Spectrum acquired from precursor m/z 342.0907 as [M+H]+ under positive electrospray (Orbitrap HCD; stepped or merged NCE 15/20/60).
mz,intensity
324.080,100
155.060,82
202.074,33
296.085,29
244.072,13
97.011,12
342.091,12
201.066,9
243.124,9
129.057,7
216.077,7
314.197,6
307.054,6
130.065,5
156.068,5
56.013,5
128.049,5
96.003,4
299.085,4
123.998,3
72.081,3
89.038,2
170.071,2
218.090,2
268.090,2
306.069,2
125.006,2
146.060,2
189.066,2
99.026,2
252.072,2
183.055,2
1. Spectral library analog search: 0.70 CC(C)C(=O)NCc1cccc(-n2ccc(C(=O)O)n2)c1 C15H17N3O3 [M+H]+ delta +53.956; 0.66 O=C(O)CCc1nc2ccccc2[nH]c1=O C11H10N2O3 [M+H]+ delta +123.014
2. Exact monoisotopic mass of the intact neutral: 341.0834
3. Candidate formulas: C17H15N3O3S (0.0 ppm), C9H17ClFN7O2S (-0.8 ppm), C10H20F4NO3PS (-1.0 ppm); 43 CHNOPSFCl formulas within 5 ppm
4. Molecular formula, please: C17H15N3O3S
5. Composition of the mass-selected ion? C17H16N3O3S+
6. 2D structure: O=C(Cc1cccs1)NCc1cccc(-n2ccc(C(=O)O)n2)c1
